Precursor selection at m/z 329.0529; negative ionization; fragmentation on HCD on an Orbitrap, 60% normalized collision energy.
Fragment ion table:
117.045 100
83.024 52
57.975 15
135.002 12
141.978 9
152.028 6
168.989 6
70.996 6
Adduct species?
[M-H]-
Proposed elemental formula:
C15H14N4OS2
Does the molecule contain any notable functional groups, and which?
amide, aniline nitrogen, benzene ring, thiazole
Predicted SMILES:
C(C)(=O)Nc1nc(C)c(-c2csc(Nc3ccccc3)n2)s1
